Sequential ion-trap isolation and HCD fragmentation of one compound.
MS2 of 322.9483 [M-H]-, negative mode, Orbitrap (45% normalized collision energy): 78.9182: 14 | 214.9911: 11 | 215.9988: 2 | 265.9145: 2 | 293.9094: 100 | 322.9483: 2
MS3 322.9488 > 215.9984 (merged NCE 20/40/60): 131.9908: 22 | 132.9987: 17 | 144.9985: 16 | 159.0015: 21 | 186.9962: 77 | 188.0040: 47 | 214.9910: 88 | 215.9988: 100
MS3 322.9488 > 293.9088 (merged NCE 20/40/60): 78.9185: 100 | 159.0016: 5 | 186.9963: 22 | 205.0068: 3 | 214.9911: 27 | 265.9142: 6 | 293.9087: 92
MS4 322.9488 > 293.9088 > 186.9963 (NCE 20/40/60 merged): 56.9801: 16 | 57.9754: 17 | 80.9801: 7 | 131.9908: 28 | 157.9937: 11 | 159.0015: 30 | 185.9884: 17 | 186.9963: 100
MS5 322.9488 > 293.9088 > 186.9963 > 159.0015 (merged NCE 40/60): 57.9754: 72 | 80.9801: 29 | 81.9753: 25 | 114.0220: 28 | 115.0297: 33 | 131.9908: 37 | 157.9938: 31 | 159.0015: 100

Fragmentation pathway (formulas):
C12H8BrN2O2S- -(C2H4Br)-> C10H4N2O2S-
C12H8BrN2O2S- -(C2H5)-> C10H3BrN2O2S- -(CBrO)-> C9H3N2OS- -(CO)-> C8H3N2S-
1. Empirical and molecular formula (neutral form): C12H9BrN2O2S
2. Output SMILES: CCOc1c(Br)ccc2c1sc1nc[nH]c(=O)c12
